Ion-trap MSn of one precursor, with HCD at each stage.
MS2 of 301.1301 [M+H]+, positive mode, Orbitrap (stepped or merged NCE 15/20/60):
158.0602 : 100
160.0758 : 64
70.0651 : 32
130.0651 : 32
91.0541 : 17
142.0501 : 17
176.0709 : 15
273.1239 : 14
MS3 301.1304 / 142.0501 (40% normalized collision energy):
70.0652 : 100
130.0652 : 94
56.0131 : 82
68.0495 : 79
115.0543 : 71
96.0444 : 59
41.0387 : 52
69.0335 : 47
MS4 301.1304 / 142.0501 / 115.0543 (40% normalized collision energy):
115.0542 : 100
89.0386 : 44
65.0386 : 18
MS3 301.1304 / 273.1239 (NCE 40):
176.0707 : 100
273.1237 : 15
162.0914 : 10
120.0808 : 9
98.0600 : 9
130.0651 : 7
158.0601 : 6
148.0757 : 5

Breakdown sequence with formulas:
C15H17N4O3+, minus C9H9N3 gives C6H8NO3+
C15H17N4O3+, minus N2 gives C15H17N2O3+
- MolecularFormula: C15H16N4O3
- In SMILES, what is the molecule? c1cc(C)cc(-n2cc(C(=O)N3CCC(C(=O)O)C3)nn2)c1
